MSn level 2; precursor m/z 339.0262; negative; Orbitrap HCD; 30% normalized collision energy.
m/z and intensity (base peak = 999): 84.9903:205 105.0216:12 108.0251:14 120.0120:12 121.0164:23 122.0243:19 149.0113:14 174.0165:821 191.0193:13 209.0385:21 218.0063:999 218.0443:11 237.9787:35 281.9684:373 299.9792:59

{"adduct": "[M-H]-", "formula": "C11H11F3N2O5S", "groups": "carboxylic acid; aniline nitrogen; sulfonamide; benzene ring; trifluoromethyl", "smiles": "O=C(O)c1ccc(OC(F)(F)F)c(NS(=O)(=O)N2CCC2)c1"}
